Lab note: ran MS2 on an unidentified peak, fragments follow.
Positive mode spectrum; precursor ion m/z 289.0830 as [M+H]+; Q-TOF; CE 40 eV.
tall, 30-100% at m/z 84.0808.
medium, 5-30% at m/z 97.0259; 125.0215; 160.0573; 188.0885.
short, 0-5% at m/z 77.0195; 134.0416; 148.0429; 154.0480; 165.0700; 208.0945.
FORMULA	C9H15F3N2O3S
SMILES	NS(=O)(=O)C1CCCN(C(=O)CCC(F)(F)F)C1
